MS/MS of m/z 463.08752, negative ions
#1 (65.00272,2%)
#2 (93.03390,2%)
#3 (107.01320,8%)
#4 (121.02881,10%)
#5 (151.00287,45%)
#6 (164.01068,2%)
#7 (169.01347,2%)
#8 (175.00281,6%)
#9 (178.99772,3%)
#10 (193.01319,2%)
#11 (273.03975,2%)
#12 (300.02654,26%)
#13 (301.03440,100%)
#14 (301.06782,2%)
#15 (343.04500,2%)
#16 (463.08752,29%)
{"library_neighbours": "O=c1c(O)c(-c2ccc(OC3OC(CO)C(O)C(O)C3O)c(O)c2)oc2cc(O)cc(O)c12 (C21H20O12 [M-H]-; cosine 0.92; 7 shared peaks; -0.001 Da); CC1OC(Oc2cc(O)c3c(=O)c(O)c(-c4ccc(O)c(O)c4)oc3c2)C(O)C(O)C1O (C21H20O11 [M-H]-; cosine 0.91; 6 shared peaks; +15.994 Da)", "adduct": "[M-H]-", "neutral_mass": "464.0955", "formula": "C21H20O12", "diagnostic_ions": "151.00287 = flavonoid A-ring RDA ion (1,3A-)", "class": "Phenylpropanoids and polyketides / Flavonoids", "np_class": "Shikimates and Phenylpropanoids > Flavonoids > Flavonols", "smiles": "O=c1c(O)c(-c2ccc(O)c(O)c2)oc2cc(OC3OC(CO)C(O)C(O)C3O)cc(O)c12", "name": "Quercimeritrin", "reported_from": "Salix purpurea, Salix pentandroides, Salix caprea, among others", "instrument": "Orbitrap ID-X", "collision_energy": "NCE 20/45/60 merged"}
